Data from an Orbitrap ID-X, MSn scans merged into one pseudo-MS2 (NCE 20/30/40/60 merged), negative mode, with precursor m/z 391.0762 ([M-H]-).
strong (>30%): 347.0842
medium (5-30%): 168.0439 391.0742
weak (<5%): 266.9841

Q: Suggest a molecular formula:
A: C21H16N2O4S
Q: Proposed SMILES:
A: O=C(O)c1cccc(-c2ccc(-c3nc4sc5c(c4c(=O)[nH]3)CCCC5)o2)c1
